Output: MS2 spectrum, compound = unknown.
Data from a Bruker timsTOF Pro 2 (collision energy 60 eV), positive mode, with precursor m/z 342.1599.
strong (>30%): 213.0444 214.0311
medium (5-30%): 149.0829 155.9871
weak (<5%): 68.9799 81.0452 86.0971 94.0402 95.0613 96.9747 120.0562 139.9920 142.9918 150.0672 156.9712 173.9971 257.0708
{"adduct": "[M+H]+", "formula": "C14H23N5O3S", "smiles": "CN1CCN(C(=O)c2cc3n(n2)CCN(C)S3(=O)=O)C(C)(C)C1"}
